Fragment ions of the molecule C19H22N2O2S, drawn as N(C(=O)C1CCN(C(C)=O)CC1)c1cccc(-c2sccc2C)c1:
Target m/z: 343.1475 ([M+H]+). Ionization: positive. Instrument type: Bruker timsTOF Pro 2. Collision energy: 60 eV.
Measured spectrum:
Ion m/z | height | Ion
77.040 | 6 | C6H5+
82.066 | 4 | C5H8N+
84.045 | 2 | C4H6NO+
84.081 | 100 | C5H10N+
93.058 | 4 | C6H7N+
94.066 | 33 | C6H8N+
112.076 | 69 | C6H10NO+
126.093 | 3 | C7H12NO+
129.071 | 2 | 
157.089 | 3 | C11H11N+
175.046 | 3 | C10H9NS+
190.068 | 2 | C11H12NS+
